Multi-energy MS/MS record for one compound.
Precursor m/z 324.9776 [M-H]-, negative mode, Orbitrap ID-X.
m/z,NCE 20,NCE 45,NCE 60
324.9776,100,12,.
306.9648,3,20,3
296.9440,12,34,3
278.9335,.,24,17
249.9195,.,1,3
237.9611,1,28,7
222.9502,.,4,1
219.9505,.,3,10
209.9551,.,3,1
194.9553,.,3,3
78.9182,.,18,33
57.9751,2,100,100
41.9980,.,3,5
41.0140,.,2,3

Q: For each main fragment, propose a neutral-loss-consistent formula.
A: 306.9648 C11H8BrN4S-, 296.9440 C9H6BrN4OS-, 278.9335 C9H4BrN4S-, 219.9505 C8H3BrN3-, 78.9182 Br-
Q: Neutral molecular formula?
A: C11H11BrN4OS
Q: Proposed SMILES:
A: CCSc1nc(=O)c(-c2cc(Br)ccc2N)n[nH]1
